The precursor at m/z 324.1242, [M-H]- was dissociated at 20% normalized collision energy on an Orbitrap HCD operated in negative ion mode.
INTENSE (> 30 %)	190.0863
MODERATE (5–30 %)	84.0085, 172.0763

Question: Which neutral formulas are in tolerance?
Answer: C19H19NO4 (+0.2 ppm), C16H20FNO5 (-3.3 ppm), C13H20N5O3P (+3.4 ppm); 23 CHNOPSFCl formulas within 5 ppm
Question: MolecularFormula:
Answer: C19H19NO4
Question: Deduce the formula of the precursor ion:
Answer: C19H18NO4-
Question: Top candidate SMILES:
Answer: Cc1cccc(CC(=O)NCC(O)c2ccc(-c3ccco3)o2)c1
